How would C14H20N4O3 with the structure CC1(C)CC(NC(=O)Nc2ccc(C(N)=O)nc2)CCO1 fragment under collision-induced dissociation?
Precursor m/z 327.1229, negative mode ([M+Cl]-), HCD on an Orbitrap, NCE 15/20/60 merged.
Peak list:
41.998 3
93.045 11
136.051 62
291.146 100
327.122 28
